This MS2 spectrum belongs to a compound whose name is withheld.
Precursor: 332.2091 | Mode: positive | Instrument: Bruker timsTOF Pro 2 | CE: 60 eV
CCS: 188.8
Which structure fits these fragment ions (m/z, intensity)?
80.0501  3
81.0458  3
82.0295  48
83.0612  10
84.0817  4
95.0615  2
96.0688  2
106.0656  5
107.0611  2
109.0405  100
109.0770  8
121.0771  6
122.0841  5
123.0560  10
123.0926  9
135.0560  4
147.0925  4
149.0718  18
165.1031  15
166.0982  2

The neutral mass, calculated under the [M+H]+ assumption, is 332.2091 - 1.0073 = 331.2018 Da.
Formula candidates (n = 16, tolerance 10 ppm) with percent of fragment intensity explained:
C14H26FN5O3 -0.4 ppm, 90%
C15H30N3O3P -2.0 ppm, 90%
C17H25N5O2 +3.0 ppm, 100%
C12H26ClN9 +5.6 ppm, 80%
C14H29N5O2S -7.2 ppm, 90%
Best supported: C17H25N5O2, mass error +3.0 ppm, RDBE 8.
Fragment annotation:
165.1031 C9H13N2O+, loss of C8H13N3O
149.0718 C8H9N2O+, loss of C9H17N3O
123.0560 C6H7N2O+, loss of C11H19N3O
109.0405 C5H5N2O+, loss of C12H21N3O
83.0612 C4H7N2+, loss of C13H19N3O2
Taken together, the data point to Cc1nc(C2(NC(=O)c3cn(C)nc3C(C)(C)C)CCCC2)no1 (C17H25N5O2).
